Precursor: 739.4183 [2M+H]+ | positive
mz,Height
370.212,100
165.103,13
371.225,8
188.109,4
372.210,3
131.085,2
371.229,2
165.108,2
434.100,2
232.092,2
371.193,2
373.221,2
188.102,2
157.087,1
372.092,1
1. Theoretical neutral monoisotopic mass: 369.2052
2. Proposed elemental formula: C21H27N3O3
3. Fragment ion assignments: 370.212 C21H28N3O3+; 188.109 C12H14NO+; 165.103 C9H13N2O+
4. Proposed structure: CCn1cc(C(=O)N2CCC(C(=O)O)(c3ccccc3)CC2)c(C(C)C)n1
5. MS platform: Bruker timsTOF Pro 2
6. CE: 40 eV
7. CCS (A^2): 272.2
